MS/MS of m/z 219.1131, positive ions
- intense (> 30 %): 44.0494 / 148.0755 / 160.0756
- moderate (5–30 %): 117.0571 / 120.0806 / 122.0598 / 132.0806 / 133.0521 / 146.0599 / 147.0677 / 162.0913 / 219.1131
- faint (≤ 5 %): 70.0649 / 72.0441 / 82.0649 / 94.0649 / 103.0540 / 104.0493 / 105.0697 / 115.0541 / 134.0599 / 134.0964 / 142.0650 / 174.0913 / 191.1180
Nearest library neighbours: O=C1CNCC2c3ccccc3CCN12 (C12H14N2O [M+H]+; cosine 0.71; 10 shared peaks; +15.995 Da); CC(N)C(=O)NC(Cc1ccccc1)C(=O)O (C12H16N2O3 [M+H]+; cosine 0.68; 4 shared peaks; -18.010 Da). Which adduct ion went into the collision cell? [M+H]+. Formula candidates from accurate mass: C12H14N2O2 (+1.4 ppm), C9H15FN2O3 (-3.9 ppm). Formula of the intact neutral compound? C12H14N2O2. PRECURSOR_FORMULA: C12H15N2O2+. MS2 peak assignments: 162.0913 C10H12NO+; 160.0756 C10H10NO+; 148.0755 C9H10NO+; 146.0599 C9H8NO+; 132.0806 C9H10N+; 122.0598 C7H8NO+; 117.0571 C8H7N+; 44.0494 C2H6N+. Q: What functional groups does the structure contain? pyridine, piperidine. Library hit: N-Formylcytisine. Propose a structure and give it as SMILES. O=CN1CC2CC(C1)c1cccc(=O)n1C2. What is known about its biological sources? Spartium junceum, Maackia tashiroi, Ulex europaeus, Thermopsis lanceolata and others. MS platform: Orbitrap ID-X. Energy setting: NCE 60.
